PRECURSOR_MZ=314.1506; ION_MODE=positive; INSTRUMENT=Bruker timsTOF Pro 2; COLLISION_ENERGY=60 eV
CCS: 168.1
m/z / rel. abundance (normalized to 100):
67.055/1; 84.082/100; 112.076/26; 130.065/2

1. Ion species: [M+H]+
2. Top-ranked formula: C17H19N3O3
3. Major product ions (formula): 112.076 C6H10NO+, 84.082 C5H10N+
4. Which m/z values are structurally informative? 84.082 = tetrahydropyridinium (piperidine type)
5. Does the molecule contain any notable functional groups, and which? amide, lactam, benzene ring, pyridine
6. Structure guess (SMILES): c12ccccc1[nH]c(=O)cc2CNC(=O)CN1CCCCC1=O
